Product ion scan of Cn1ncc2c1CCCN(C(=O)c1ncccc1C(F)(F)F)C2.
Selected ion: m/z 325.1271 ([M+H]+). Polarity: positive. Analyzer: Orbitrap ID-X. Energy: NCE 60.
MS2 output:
56.049(3) "C3H6N+";
68.049(4) "C4H6N+";
82.065(3) "C5H8N+";
109.076(100) "C6H9N2+";
144.025(6);
146.021(23) "C6H3F3N+"
